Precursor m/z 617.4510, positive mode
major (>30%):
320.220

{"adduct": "[2M+Na]+", "formula": "C17H31NO3", "fragments": "320.220 C17H31NNaO3+", "smiles": "COCCC1CCCCN(C(=O)CC2(O)CCCCC2)C1", "instrument": "Bruker timsTOF Pro 2", "collision_energy": "stepped 20/40/60 eV", "ccs": "251.6"}
